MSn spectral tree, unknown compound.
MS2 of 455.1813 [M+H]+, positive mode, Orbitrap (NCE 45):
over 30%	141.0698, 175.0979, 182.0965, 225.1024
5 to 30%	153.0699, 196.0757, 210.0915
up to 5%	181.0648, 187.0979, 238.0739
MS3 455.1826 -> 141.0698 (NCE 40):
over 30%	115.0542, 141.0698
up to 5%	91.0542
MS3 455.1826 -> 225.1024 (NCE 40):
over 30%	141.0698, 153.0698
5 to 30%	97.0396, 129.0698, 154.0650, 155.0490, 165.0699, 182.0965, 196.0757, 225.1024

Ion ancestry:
C25H23N6O3+ -(C14H14N6O3)-> C11H9+
C25H23N6O3+ -(C11H10N4O2)-> C14H13N2O+
- Chemical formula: C25H22N6O3
- Give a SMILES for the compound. Cc1nc(-c2ccc(NC(=O)CN3C(=O)NC(C)(c4ccc5ccccc5c4)C3=O)cc2)n[nH]1
